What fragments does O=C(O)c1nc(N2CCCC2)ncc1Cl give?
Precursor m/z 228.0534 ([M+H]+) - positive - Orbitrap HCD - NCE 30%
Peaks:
strong (>30%): 182.048 87.995
medium (5-30%): 228.054 184.064 97.076
weak (<5%): 140.001
